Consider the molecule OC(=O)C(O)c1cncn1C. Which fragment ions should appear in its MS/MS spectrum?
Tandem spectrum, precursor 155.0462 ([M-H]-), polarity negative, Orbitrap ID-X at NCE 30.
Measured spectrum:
67.030|206 72.993|179 81.045|156 109.040|1000 155.046|725
